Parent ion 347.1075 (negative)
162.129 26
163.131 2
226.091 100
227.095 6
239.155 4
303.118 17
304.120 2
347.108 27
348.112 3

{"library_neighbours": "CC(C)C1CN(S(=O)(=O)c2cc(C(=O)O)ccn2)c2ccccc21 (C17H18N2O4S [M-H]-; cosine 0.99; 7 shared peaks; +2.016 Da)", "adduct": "[M-H]-", "candidate_formulas": "C17H20N2O4S (+1.1 ppm), C13H27F2O2PS2 (-3.0 ppm), C12H18F2N6O2S (-9.3 ppm); 92 CHNOPSFCl formulas within 10 ppm", "formula": "C17H20N2O4S", "groups": "carboxylic acid, aniline nitrogen, sulfonamide, benzene ring, pyridine", "name": "2-[(4-tert-butylphenyl)(methyl)sulfamoyl]pyridine-4-carboxylic acid", "smiles": "CN(c1ccc(C(C)(C)C)cc1)S(=O)(=O)c1cc(C(=O)O)ccn1", "instrument": "Bruker timsTOF Pro 2", "collision_energy": "20 eV", "ccs": "181.1"}
